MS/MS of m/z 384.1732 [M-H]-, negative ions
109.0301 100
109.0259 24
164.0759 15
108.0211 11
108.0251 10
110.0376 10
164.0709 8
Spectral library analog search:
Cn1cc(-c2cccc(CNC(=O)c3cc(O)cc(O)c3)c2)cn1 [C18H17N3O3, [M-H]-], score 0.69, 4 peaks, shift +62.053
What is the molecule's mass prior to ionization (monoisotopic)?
385.1802
Formulas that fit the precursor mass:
C21H24FN3O3 (+0.8 ppm), C16H27F4N3OS (-1.6 ppm), C14H27N9S2 (-6.8 ppm), C9H21F6N9O (+8.2 ppm), C18H34Cl2FNS (+8.2 ppm); 76 CHNOPSFCl formulas within 10 ppm
Formula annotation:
C21H24FN3O3
Assign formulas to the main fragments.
164.0759 C9H9FN2-, 164.0709 C9H10NO2-, 108.0251 C6H3FN-
Ring/double-bond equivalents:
11
Proposed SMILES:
C1(CNC(=O)NC2CCN(c3ccc(F)cc3)CC2)COc2ccccc2O1
Instrument:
Bruker timsTOF Pro 2
Energy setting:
stepped 20/40/60 eV
CCS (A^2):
202.5
